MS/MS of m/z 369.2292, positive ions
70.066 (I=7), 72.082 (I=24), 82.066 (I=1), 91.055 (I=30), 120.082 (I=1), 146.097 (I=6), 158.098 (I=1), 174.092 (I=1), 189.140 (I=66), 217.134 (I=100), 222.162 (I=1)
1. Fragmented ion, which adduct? [M+H]+
2. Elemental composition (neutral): C21H28N4O2
3. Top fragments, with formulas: 217.134 C13H17N2O+; 189.140 C12H17N2+; 91.055 C7H7+
4. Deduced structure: c1(CN(C)C2CCN(Cc3ccccc3)C2=O)noc(C2CCCCC2)n1
5. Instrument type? Bruker timsTOF Pro 2
6. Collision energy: 40 eV
7. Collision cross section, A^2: 192.8
